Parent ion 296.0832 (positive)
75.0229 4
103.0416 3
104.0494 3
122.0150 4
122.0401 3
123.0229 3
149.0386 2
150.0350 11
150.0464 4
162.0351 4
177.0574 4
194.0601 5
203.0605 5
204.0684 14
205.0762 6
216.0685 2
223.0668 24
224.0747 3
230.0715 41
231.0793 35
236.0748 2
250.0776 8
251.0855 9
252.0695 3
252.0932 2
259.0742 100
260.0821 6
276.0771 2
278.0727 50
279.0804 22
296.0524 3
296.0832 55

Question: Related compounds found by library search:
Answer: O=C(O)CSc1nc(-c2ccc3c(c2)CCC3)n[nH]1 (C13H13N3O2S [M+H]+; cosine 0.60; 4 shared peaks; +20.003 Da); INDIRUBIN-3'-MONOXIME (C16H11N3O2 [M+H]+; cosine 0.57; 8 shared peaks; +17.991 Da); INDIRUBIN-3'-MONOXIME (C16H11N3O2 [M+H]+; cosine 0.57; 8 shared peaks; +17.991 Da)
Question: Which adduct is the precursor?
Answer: [M+H]+
Question: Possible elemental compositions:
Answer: C16H10FN3O2 (+0.7 ppm), C10H15ClF5NO (-1.0 ppm), C6H16F3N5OS2 (+3.7 ppm), C8H17N5O3S2 (-4.6 ppm); 21 CHNOPSFCl formulas within 5 ppm
Question: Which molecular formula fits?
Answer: C16H10FN3O2
Question: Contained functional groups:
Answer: benzene ring; indole; aryl fluoride
Question: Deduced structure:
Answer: O=Nc1c(-c2c(O)[nH]c3ccc(F)cc23)[nH]c2ccccc12
Question: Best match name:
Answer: 5'-fluoroindirubinoxime
Question: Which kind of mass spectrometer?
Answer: Orbitrap ID-X, MSn scans merged into one pseudo-MS2
Question: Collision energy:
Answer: stepped or merged NCE 20/30/40/60
